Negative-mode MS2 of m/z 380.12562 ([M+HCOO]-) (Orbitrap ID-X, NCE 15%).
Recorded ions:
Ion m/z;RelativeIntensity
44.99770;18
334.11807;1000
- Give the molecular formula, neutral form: C19H17N3O3
- What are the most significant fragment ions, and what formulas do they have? 334.11807 C19H16N3O3-
- Give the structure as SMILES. Cc1ccc(CNc2ncnc3ccc(-c4ccc(CO)o4)cc23)o1
